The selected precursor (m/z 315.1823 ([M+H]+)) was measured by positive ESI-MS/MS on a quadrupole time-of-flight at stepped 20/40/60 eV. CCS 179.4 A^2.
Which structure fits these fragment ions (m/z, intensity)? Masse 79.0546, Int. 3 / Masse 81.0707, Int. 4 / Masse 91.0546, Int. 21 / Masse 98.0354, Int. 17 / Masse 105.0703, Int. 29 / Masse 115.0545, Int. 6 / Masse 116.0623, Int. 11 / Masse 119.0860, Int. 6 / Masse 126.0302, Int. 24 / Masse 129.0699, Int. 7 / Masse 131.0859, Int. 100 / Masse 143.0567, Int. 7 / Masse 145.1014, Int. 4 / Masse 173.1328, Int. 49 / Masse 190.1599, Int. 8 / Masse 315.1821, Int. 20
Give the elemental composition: C17H22N4O2
2D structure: CCC1C(c2ccc(C)cc2)CCN1C(=O)Cn1cn[nH]c1=O
